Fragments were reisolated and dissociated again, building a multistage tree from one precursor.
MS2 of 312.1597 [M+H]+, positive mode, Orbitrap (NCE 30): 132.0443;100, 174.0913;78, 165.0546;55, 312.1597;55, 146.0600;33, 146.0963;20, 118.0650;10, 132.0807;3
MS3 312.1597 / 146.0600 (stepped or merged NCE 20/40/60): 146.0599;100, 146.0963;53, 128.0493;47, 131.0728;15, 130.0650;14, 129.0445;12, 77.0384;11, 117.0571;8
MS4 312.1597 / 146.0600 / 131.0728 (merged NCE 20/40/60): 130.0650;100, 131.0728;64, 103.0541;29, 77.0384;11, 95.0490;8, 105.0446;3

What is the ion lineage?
C19H22NO3+, minus C10H14O2 gives C9H8NO+
- Which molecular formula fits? C19H21NO3
- Which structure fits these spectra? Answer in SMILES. COc1ccc(C(=O)N2CCCCc3ccccc32)cc1OC
- State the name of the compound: 1-(3,4-dimethoxybenzoyl)-2,3,4,5-tetrahydro-1H-1-benzazepine
